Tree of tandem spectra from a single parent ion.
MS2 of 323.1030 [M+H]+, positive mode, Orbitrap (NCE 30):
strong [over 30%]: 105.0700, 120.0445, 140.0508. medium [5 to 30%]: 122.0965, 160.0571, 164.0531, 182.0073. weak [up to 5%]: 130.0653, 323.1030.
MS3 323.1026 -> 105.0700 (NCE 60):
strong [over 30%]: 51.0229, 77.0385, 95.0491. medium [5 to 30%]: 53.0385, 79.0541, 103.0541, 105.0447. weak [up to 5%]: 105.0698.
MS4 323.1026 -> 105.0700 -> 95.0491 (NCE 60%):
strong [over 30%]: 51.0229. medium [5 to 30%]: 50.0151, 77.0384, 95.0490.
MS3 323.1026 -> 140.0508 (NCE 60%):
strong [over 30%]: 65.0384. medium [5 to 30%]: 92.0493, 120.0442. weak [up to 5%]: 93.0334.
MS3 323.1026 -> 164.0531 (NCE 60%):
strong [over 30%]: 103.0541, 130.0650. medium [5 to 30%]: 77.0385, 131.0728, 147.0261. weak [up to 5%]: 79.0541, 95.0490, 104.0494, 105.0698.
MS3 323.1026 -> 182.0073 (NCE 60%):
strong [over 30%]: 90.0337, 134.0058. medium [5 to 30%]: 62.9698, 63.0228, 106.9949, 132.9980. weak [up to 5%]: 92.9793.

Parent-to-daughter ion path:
C16H17F2N2OS+ -(C8H8F2N2OS)-> C8H9+
C16H17F2N2OS+ -(C9H10FNS)-> C7H7FNO+
C16H17F2N2OS+ -(C7H7F2NO)-> C9H10NS+
C16H17F2N2OS+ -(C8H12FN)-> C8H5FNOS+
Formula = C16H16F2N2OS
Name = 1-(2-Difluoromethoxy-phenyl)-3-phenethyl-thiourea
Smiles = FC(F)Oc1ccccc1NC(=S)NCCc1ccccc1
